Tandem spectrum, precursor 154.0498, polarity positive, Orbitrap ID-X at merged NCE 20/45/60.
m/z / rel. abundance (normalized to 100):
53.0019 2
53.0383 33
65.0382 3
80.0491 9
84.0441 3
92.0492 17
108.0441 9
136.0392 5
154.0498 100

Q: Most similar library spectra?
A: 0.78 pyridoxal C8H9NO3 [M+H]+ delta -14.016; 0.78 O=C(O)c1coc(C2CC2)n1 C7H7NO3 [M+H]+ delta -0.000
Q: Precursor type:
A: [M+H]+
Q: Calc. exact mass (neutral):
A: 153.0426
Q: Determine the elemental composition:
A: C7H7NO3
Q: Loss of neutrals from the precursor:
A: H2O (water) to 136.0392, CH2O2 (formic acid (or H2O + CO)) to 108.0441
Q: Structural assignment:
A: Cc1c[nH]cc(C(=O)O)c1=O
